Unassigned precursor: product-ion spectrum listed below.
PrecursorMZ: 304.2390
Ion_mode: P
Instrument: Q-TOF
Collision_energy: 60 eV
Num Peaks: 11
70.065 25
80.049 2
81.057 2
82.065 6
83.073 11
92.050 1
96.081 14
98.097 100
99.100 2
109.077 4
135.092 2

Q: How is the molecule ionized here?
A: [M+H]+
Q: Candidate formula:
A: C18H29N3O
Q: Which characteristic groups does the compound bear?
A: amide, tertiary amine, aniline nitrogen, benzene ring, piperidine
Q: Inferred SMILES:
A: CN1CCC(Nc2ccccc2NC(=O)CC(C)(C)C)CC1
